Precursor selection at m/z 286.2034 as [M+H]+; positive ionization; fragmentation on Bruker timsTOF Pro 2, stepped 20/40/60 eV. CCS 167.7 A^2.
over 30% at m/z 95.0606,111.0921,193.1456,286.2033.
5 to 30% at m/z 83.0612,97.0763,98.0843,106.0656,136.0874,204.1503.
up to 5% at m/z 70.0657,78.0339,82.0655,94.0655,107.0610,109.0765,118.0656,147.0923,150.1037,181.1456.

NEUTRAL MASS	285.1953
PRECURSOR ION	C16H24N5+
FRAGMENTS	204.1503 C12H18N3+; 193.1456 C10H17N4+; 136.0874 C7H10N3+; 111.0921 C6H11N2+; 106.0656 C7H8N+; 98.0843 C5H10N2+; 97.0763 C5H9N2+; 95.0606 C5H7N2+
FORMULA	C16H23N5
RDBE	8
GROUPS	tertiary amine; pyridine; piperazine; imidazole
SMILES	Cn1ccnc1CN1CCN(CCc2ccccn2)CC1
